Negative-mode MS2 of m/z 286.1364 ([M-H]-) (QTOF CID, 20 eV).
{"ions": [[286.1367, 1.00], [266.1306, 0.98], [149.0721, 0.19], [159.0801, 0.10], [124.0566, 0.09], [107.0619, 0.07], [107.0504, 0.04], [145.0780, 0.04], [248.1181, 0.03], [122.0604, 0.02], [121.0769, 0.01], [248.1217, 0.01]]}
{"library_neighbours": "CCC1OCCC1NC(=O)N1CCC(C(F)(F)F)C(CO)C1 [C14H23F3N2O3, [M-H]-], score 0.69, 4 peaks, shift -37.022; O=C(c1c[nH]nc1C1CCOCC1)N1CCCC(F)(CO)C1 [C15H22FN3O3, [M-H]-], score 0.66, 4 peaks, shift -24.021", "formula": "C16H18FN3O", "neutral_losses": "FH (hydrogen fluoride) to 266.1306", "smiles": "Cc1ccc(F)c(NC(=O)C2CCc3cnc(C)n3C2)c1"}
